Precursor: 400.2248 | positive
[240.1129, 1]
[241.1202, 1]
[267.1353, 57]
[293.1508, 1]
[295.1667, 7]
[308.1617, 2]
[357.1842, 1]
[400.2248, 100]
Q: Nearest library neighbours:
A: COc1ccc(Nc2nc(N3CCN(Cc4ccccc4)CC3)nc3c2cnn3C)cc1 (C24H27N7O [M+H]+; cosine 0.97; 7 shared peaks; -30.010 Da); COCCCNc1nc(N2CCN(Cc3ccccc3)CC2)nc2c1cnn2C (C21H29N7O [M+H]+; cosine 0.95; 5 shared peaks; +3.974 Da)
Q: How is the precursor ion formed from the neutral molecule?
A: [M+H]+
Q: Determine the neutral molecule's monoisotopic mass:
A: 399.2171
Q: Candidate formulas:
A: C21H34ClNO4 (-0.3 ppm), C23H25N7 (+1.0 ppm), C19H30FN3O5 (+1.4 ppm), C13H31FN7O4P (+4.0 ppm), C20H31F2N3OS (+4.8 ppm); 31 CHNOPSFCl formulas within 5 ppm
Q: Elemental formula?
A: C23H25N7
Q: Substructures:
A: tertiary amine; aniline nitrogen; benzene ring; piperazine; pyrazole; pyrimidine
Q: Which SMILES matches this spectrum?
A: Cn1ncc2c(Nc3ccccc3)nc(N3CCN(Cc4ccccc4)CC3)nc21
Q: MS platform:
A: Orbitrap ID-X
Q: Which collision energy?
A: NCE 20
